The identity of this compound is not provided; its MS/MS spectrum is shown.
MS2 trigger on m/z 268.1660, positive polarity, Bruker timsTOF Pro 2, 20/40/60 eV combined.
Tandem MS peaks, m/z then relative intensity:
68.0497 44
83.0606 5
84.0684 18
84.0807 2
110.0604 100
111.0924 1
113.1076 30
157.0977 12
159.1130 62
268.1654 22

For [M+H]+ the neutral molecule weighs 268.1660 - 1.0073 = 267.1587.
Mass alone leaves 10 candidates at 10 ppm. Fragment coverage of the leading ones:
C13H21N3O3 +1.6 ppm, 100%
C11H23F2N3S +2.4 ppm, 36%
C10H22FN3O4 -2.7 ppm, 41%
C7H22N7O2P +5.5 ppm, 63%
C11H18FN7 -7.7 ppm, 36%
The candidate C13H21N3O3 wins on explained fragment intensity; error +1.6 ppm, RDBE 5.
Peak-by-peak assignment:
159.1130 C7H15N2O2+, loss of C6H7NO
157.0977 C7H13N2O2+, loss of C6H9NO
113.1076 C6H13N2+, loss of C7H9NO3
110.0604 C6H8NO+, loss of C7H14N2O2
84.0684 C4H8N2+, loss of C9H14NO3
83.0606 C4H7N2+, loss of C9H15NO3
68.0497 C4H6N+, loss of C9H16N2O3
Candidate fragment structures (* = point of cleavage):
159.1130 *N1CCN(C(C)C(=O)O)CC1
157.0977 *N1CCN(C(C)C(=O)O)CC1
113.1076 *C(C)N1CCN(*)CC1
110.0604 *Cc1c(C)noc1C
These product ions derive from Cc1noc(C)c1CN1CCN(C(C)C(=O)O)CC1, molecular formula C13H21N3O3.
